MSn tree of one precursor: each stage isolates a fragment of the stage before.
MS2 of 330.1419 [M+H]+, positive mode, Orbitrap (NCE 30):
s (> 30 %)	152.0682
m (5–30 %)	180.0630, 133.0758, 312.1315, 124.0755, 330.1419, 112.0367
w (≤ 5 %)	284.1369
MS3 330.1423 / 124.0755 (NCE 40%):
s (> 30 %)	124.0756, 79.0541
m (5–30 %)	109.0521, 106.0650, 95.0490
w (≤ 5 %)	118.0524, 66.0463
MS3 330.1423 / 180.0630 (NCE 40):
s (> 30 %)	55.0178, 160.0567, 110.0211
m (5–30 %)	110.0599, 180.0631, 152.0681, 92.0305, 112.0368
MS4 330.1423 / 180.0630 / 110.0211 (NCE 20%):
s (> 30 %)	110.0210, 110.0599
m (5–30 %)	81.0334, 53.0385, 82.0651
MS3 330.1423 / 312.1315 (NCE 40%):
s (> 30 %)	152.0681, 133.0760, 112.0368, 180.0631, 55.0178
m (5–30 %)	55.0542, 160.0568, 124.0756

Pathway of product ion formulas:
C15H19F3N3O2+, minus C8H10N2O gives C7H9F3NO+, minus C4H6O gives C3H3F3N+
C15H19F3N3O2+, minus H2O gives C15H17F3N3O+
- Based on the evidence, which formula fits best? C15H18F3N3O2
- Inferred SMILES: FC(F)(F)CN1CCCC(NC(=O)c2cc(CC)ccn2)C1=O
